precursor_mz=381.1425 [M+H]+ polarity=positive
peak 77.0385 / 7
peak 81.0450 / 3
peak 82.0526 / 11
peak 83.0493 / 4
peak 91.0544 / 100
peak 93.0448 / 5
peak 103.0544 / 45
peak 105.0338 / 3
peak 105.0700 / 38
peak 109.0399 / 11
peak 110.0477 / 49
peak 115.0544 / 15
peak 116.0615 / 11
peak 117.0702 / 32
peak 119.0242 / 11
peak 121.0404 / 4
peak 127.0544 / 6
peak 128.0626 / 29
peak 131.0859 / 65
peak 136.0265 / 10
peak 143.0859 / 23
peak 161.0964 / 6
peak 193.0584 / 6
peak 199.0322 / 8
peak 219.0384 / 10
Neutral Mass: 380.1348
Formula: C19H19F3N2O3
Precursor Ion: C19H20F3N2O3+
Fragments: 131.0859 C10H11+; 110.0477 C5H6N2O+; 105.0700 C8H9+; 103.0544 C8H7+; 91.0544 C7H7+
Rdbe: 10
Groups: amide, benzene ring, pyridine, trifluoromethyl
Name: 4-phenyl-N-[6-(2,2,2-trifluoroethoxy)pyridin-3-yl]oxane-4-carboxamide
Smiles: O=C(Nc1ccc(OCC(F)(F)F)nc1)C1(c2ccccc2)CCOCC1
Instrument: Bruker timsTOF Pro 2
Collision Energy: 60 eV
Ccs: 192.1
